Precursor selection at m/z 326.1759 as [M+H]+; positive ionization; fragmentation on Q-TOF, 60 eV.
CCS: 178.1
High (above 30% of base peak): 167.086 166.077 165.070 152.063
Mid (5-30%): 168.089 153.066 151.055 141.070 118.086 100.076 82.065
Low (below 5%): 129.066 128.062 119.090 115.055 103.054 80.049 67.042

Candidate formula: C20H23NO3. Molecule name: 1-[(2S,4R)-4-hydroxy-2-(hydroxymethyl)pyrrolidin-1-yl]-3,3-diphenylpropan-1-one. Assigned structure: O=C(CC(c1ccccc1)c1ccccc1)N1CC(O)CC1CO.
